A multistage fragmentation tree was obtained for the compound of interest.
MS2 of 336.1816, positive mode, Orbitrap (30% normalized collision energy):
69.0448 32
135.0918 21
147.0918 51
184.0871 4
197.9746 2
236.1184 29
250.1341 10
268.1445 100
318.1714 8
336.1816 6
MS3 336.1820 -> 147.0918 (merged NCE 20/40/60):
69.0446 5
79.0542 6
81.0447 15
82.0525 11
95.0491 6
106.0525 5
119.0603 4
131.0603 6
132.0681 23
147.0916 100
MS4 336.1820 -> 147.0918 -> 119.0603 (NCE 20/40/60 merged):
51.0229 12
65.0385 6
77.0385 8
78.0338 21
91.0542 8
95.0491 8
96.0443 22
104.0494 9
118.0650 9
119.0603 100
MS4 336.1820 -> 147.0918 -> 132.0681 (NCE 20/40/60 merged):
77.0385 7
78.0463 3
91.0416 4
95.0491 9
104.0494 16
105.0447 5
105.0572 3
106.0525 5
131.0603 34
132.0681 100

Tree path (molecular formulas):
C19H22N5O+ -(C10H11N3O)-> C9H11N2+ -(C2H4)-> C7H7N2+
C19H22N5O+ -(C10H11N3O)-> C9H11N2+ -(CH3)-> C8H8N2+
Adduct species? [M+H]+. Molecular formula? C19H21N5O. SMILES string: OC(c1ncc[nH]1)C1CCN(c2cnc(-c3ccccc3)cn2)CC1.
